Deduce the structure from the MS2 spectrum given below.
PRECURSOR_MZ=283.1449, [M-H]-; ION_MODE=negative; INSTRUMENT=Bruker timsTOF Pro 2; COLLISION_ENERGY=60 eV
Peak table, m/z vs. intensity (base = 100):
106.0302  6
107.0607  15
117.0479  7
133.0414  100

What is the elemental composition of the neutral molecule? C17H20N2O2. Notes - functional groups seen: amide, methoxy, aniline nitrogen, benzene ring. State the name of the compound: 2-methoxy-N-(2-{[(2-methylphenyl)methyl]amino}phenyl)acetamide. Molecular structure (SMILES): COCC(=O)Nc1ccccc1NCc1ccccc1C.
